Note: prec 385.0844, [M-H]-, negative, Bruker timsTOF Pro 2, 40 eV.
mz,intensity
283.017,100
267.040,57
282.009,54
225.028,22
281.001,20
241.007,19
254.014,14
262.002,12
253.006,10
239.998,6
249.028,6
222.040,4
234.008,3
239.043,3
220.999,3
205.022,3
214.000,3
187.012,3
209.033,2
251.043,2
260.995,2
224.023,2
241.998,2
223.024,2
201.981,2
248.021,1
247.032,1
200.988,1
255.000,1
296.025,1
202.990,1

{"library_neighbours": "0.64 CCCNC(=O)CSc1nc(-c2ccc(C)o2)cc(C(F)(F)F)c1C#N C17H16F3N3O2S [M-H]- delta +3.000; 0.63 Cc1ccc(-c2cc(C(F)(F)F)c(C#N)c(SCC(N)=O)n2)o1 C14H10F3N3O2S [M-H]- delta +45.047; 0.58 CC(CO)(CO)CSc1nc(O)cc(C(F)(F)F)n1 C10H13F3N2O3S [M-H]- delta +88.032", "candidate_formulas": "C17H17F3N2O3S (+1.2 ppm), C9H22ClF2N4O6P (-4.3 ppm), C18H18F3O4P (+5.7 ppm), C19H15F5O3 (-6.4 ppm), C11H18Cl2F2N8O (-8.3 ppm); 185 CHNOPSFCl formulas within 10 ppm", "formula": "C17H17F3N2O3S", "fragments": "283.017 C12H6F3N2OS-; 282.009 C12H5F3N2OS-; 281.001 C12H4F3N2OS-; 262.002 C12H4F2N2OS-; 249.028 C12H4F3N2O-", "smiles": "Cc1ccc(-c2cc(C(F)(F)F)c(C#N)c(SCC(C)(CO)CO)n2)o1"}
